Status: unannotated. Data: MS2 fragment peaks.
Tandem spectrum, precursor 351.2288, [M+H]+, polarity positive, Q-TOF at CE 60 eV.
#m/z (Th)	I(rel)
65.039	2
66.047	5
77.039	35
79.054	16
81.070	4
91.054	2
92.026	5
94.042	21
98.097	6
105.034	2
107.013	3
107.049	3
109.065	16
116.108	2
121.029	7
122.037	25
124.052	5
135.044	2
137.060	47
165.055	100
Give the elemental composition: C19H30N2O4. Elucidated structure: COc1ccc(C(=O)NCC(C)(C)N2CC(C)OC(C)C2)cc1OC.
